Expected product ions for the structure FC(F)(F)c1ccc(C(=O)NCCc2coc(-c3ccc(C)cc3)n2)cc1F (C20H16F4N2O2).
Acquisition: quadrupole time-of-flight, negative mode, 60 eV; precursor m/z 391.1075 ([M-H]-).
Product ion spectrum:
92.9962   141
116.9960   46
123.0055   41 "C7HF2-"
131.0497   51
143.0118   999 "C7H2F3-"
163.0183   576 "C7H3F4-"
